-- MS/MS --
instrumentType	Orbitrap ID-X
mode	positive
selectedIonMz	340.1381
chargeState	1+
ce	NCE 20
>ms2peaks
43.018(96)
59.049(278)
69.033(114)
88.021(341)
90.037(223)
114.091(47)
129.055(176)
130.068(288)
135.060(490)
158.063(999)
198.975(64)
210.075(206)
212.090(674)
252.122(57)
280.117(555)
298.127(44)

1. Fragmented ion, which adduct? [M+H]+
2. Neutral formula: C17H22FNO3S
3. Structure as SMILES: C(=O)(N1CCSC(c2ccccc2F)CC1)C(C)(C)OC(C)=O
